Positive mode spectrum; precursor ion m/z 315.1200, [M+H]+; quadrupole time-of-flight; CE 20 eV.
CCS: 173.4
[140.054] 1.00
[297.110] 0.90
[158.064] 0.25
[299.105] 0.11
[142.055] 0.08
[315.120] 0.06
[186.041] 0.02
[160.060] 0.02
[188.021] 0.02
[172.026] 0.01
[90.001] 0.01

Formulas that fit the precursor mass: C11H23O8P (-1.1 ppm), C14H22N2O2S2 (+1.4 ppm), C9H15ClN10O (+2.7 ppm), C13H19ClN4O3 (-5.9 ppm), C16H20F2O2S (-7.9 ppm); 51 CHNOPSFCl formulas within 10 ppm. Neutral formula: C14H22N2O2S2. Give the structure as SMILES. CC(C)c1nc(CS(=O)CC(=O)NC2CCCC2)cs1. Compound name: N-cyclopentyl-2-{[2-(propan-2-yl)-1,3-thiazol-4-yl]methanesulfinyl}acetamide.
